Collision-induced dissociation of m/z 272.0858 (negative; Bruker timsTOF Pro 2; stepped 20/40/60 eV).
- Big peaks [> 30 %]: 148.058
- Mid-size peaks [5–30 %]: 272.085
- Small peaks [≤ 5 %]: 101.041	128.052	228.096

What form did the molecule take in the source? [M-H]-. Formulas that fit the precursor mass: C14H15N3OS (-1.9 ppm), C8H14F3N3O4 (-2.1 ppm), C11H13F2N3O3 (+2.1 ppm), C8H20ClN3O3S (+6.2 ppm), C7H20N3O4PS (+6.8 ppm); 25 CHNOPSFCl formulas within 10 ppm. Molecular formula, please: C11H13F2N3O3. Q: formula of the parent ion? C11H12F2N3O3-. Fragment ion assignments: 148.058 C6H8F2NO-. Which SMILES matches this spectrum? O=C(O)Cn1ccc(NC(=O)C2(C(F)F)CCC2)n1. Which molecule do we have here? 2-{3-[1-(difluoromethyl)cyclobutaneamido]-1H-pyrazol-1-yl}acetic acid.
